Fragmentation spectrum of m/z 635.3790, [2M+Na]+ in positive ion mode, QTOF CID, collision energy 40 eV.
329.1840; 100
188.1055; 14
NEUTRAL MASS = 306.1943
FORMULA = C17H26N2O3
SMILES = Cc1ccc(CN(CCO)C(=O)NC(C)C2CCOC2)cc1
